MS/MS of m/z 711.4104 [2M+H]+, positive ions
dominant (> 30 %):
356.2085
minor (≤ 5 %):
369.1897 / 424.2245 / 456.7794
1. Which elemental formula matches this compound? C19H25N5O2
2. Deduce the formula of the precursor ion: C38H51N10O4+
3. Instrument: Bruker timsTOF Pro 2
4. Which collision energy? 20 eV
5. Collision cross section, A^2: 280.0
